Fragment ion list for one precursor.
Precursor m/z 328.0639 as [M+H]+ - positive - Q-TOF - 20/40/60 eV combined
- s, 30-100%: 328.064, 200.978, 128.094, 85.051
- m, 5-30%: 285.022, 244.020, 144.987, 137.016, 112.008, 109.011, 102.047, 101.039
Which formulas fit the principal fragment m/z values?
200.978 C8H6ClO2S+; 128.094 C4H10N5+; 85.051 C2H5N4+
Q: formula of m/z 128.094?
C4H10N5+
Chemical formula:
C12H14ClN5O2S
Which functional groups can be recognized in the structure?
sulfone, tertiary amine, benzene ring, aryl chloride
Give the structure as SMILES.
CN(Cc1nnn(C)n1)C1CS(=O)(=O)c2ccc(Cl)cc21
